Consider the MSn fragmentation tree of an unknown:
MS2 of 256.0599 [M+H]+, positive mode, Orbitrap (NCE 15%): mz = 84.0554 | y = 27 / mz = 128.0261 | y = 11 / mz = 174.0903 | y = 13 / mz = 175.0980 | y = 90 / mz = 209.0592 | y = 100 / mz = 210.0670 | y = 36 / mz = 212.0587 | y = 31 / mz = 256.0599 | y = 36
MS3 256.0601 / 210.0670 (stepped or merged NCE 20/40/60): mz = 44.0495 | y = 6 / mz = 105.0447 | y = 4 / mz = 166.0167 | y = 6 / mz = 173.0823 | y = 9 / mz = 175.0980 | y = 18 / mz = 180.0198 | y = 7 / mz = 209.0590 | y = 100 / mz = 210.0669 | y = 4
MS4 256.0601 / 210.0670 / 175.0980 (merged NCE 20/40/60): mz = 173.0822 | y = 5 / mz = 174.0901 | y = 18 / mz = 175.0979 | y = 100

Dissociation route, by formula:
C9H11ClN5O2+, minus NO2 gives C9H11ClN4+, minus Cl gives C9H11N4+
{"formula": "C9H10ClN5O2", "smiles": "O=[N+]([O-])NC1=NCCN1Cc1ccc(Cl)nc1", "name": "Imidacloprid"}
